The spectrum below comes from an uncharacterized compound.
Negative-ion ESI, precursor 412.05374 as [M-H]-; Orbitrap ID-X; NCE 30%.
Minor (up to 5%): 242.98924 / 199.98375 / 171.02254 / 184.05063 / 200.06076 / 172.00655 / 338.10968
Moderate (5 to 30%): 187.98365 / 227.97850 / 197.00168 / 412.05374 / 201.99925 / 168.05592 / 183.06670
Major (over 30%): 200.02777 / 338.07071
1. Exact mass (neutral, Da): 413.0616
2. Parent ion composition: C18H14N5O3S2-
3. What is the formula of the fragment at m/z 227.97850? C8H6NO3S2-
4. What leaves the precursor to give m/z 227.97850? C10H8N4
5. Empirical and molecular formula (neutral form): C18H15N5O3S2
6. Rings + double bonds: 14
7. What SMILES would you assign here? C(Sc1nnc2ccc3ccccc3n12)C(=O)Nc1ccc(S(N)(=O)=O)cc1
